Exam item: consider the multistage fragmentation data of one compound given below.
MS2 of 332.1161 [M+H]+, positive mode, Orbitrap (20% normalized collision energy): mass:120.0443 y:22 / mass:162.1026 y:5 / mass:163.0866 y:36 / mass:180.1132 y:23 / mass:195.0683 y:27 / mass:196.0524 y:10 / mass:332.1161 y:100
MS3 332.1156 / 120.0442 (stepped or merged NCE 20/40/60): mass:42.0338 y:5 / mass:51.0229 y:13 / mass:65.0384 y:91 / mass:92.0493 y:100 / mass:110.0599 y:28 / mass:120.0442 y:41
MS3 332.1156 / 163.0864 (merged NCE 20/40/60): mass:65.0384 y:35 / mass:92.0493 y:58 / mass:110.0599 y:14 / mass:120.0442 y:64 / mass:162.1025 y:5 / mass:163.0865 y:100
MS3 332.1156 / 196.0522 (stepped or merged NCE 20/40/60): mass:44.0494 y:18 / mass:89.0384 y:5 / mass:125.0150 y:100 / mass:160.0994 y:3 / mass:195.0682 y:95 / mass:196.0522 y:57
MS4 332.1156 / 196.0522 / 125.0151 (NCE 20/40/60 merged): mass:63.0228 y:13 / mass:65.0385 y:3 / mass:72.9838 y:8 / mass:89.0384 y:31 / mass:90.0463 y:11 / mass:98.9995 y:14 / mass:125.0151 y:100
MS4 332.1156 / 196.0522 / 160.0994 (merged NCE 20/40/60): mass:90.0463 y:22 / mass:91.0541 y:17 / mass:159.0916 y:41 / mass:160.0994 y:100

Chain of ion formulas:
C17H19ClN3O2+, minus C10H13ClN2O gives C7H6NO+
C17H19ClN3O2+, minus C8H8ClNO gives C9H11N2O+
C17H19ClN3O2+, minus C7H8N2O gives C10H11ClNO+, minus C3H5NO gives C7H6Cl+
Formula: C17H18ClN3O2
Smiles: Cc1ccc(C(=O)NCCNC(=O)Cc2ccc(Cl)cc2)cn1
